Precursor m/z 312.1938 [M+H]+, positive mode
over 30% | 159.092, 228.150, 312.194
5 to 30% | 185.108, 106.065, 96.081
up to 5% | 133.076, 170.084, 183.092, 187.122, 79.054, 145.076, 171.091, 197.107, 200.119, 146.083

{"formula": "C16H21N7", "smiles": "Cc1ccc2[nH]c(C3CCCN(Cc4nnnn4C)C3)nc2c1", "instrument": "Bruker timsTOF Pro 2", "collision_energy": "20/40/60 eV combined", "ccs": "173.4"}
